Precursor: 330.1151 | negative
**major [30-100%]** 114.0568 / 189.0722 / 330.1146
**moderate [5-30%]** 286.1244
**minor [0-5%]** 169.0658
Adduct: [M-H]-
Formula: C18H18FNO4
Groups: carboxylic acid; amide; benzene ring; pyrrolidine; furan; aryl fluoride
Smiles: O=C(O)C1CCN(C(=O)CCc2ccc(-c3ccccc3F)o2)C1
Name: 1-{3-[5-(2-fluorophenyl)furan-2-yl]propanoyl}pyrrolidine-3-carboxylic acid
Instrument: Bruker timsTOF Pro 2
Collision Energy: 20 eV
Ccs: 180.5
